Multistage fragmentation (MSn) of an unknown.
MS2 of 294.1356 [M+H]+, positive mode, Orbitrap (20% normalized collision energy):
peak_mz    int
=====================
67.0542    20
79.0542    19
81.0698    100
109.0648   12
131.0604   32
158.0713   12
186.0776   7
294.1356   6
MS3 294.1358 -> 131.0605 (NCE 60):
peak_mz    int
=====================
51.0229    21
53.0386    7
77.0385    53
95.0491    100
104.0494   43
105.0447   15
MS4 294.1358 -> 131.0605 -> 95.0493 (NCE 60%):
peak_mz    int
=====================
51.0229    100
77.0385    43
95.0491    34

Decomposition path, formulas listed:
C16H16N5O+ -(C8H9N3O)-> C8H7N2+
Formula	C16H15N5O
Smiles	c1ccc(-c2n[nH]nc2-c2noc(C3CC4(CC4)C3)n2)cc1
